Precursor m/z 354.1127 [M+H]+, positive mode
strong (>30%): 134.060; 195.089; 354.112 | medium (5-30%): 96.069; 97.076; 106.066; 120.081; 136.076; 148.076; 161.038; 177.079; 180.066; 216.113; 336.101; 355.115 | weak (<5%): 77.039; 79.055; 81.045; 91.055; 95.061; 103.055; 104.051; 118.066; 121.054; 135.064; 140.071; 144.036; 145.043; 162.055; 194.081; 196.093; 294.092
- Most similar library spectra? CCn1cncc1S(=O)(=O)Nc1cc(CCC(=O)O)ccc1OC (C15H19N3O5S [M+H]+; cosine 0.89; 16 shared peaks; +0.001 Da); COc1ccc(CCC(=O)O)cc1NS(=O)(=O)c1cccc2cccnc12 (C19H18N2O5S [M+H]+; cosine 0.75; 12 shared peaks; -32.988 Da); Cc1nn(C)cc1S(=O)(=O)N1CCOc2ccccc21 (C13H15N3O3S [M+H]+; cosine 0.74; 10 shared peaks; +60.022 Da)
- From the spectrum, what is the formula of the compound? C15H19N3O5S
- Precursor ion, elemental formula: C15H20N3O5S+
- Fragmentation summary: 180.066 C9H10NO3+; 134.060 C8H8NO+; 106.066 C7H8N+
- Mass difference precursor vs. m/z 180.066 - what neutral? C6H10N2O2S
- Rings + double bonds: 8
- Top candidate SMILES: COc1ccc(CCC(=O)O)cc1NS(=O)(=O)c1cnc(C)n1C
- Instrument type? Bruker timsTOF Pro 2
- CE: 20/40/60 eV combined
- Collision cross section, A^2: 172.6
